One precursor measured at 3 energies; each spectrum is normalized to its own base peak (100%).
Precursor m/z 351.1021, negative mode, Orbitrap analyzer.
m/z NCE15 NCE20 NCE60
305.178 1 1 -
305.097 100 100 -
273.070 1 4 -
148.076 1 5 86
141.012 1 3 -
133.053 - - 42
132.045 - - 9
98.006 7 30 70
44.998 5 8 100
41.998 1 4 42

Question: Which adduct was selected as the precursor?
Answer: [M+HCOO]-
Question: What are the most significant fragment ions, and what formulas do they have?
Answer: 305.097 C15H17N2O3S-, 148.076 C9H10NO-, 98.006 C4H4NS-, 41.998 CNO-
Question: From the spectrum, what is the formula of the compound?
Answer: C15H18N2O3S
Question: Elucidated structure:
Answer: O(C)c1cccc(C(CNC(=O)Nc2cccs2)OC)c1
